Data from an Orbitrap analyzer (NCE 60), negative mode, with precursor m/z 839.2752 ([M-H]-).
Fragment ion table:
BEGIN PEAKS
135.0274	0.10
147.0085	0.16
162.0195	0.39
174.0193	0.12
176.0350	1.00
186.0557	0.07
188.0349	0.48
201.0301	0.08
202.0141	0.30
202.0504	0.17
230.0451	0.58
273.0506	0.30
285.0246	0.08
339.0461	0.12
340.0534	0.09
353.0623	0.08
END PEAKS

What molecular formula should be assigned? C42H45ClN8O7S
Structure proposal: Cc1sc2c(c1C)C(c1ccc(Cl)cc1)=NC(CC(=O)NCCCCCCCCNC(=O)COc1cccc3c1C(=O)N(C1CCC(=O)NC1=O)C3=O)c1nnc(C)n1-2
Name: dBET6
